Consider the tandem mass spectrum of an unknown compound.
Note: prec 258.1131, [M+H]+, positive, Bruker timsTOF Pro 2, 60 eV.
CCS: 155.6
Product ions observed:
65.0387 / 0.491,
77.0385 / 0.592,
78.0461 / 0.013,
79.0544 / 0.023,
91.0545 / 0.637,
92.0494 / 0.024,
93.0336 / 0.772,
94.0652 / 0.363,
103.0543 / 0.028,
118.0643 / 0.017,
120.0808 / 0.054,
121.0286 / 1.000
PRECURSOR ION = C15H16NO3+
FRAGMENTS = 121.0286 C7H5O2+, 93.0336 C6H5O+, 91.0545 C7H7+
DIAGNOSTIC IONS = 77.0385 = phenyl
FORMULA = C15H15NO3
RDBE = 9
GROUPS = amide, alcohol, benzene ring
SMILES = O=C(Nc1ccccc1)c1ccccc1OCCO
